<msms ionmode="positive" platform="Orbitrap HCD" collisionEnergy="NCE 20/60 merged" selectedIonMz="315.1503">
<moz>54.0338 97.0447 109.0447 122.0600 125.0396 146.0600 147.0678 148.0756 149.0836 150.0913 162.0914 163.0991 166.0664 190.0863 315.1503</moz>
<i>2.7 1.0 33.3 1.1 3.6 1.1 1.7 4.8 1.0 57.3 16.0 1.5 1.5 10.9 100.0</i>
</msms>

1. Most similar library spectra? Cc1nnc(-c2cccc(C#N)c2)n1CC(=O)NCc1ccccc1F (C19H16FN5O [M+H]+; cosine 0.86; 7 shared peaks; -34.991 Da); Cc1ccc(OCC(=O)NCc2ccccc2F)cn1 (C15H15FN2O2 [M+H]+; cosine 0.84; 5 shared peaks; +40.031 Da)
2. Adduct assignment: [M+H]+
3. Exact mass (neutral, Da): 314.1431
4. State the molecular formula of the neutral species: C18H19FN2O2
5. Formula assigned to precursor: C18H20FN2O2+
6. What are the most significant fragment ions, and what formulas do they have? 190.0863 C11H12NO2+, 162.0914 C10H12NO+, 150.0913 C9H12NO+, 148.0756 C9H10NO+, 109.0447 C7H6F+
7. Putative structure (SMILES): O=C(COc1ccnc2c1CCCC2)NCc1ccccc1F
